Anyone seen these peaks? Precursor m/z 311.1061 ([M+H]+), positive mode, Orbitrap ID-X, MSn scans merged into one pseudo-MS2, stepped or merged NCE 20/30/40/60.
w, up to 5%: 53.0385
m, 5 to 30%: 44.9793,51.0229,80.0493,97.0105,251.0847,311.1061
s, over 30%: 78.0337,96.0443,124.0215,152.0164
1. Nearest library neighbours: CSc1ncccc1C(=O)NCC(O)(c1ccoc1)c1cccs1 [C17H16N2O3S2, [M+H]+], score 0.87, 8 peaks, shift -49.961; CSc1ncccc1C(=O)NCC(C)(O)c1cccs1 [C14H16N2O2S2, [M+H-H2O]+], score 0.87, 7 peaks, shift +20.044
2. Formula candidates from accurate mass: C14H18N2O4S (+0.3 ppm), C9H19ClN6O2S (+3.1 ppm), C6H18Cl2F2N8 (-3.6 ppm); 29 CHNOPSFCl formulas within 5 ppm
3. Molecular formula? C14H18N2O4S
4. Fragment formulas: 251.0847 C12H15N2O2S+; 152.0164 C7H6NOS+; 124.0215 C6H6NS+; 96.0443 C5H6NO+; 78.0337 C5H4N+
5. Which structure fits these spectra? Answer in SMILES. COC(=O)C1CC(OC)CN1C(=O)c1cccnc1SC
